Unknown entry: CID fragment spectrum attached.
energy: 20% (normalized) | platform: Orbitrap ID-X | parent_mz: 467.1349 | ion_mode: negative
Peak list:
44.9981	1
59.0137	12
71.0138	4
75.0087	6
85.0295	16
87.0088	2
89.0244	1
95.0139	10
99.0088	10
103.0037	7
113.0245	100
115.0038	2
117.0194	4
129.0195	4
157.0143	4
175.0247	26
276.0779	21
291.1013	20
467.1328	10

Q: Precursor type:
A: [M-H]-
Q: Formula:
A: C25H24O9
Q: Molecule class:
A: Terphenyls
Q: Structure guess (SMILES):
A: COc1c(-c2ccccc2)cc(OC2OC(C(=O)O)C(O)C(O)C2O)c(-c2ccccc2)c1O
Q: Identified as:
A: Echoside B
Q: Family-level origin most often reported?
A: Streptomycetaceae
